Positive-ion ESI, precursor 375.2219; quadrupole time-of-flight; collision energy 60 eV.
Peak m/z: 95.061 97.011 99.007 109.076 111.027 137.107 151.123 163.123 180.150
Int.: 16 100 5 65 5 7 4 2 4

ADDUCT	[M+H]+
NEUTRAL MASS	374.2140
FORMULA	C20H30N4OS
FRAGMENTS	180.150 C10H18N3+; 151.123 C9H15N2+; 137.107 C8H13N2+; 111.027 C6H7S+; 109.076 C6H9N2+; 97.011 C5H5S+; 95.061 C5H7N2+
SMILES	CC(C)CC(NC(=O)N1Cc2cnn(C)c2CC(C)(C)C1)c1cccs1
